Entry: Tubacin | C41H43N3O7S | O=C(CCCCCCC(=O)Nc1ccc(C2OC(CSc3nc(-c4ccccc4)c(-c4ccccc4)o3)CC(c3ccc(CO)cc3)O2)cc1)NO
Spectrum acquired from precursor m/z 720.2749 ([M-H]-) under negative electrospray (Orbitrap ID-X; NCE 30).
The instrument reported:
291.1340[1.000]
252.0480[0.393]
120.0451[0.265]
236.0708[0.139]
126.0919[0.127]
111.0811[0.115]
273.1237[0.088]
135.0560[0.086]
170.0819[0.082]
220.0763[0.031]
230.1177[0.023]
